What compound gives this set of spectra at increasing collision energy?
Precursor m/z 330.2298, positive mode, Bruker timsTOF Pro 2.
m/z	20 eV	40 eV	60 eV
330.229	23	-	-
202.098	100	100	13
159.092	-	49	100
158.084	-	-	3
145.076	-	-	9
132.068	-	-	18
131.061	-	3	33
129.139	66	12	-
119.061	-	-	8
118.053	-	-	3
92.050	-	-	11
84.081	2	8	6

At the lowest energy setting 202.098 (C11H12N3O+) is the base peak; at the highest, 159.092 (C10H11N2+) is.
Adduct	[M+H]+
Formula	C18H27N5O
Smiles	CN(C)CC1CCN(C(=O)NCCCc2nc3ccccc3[nH]2)C1
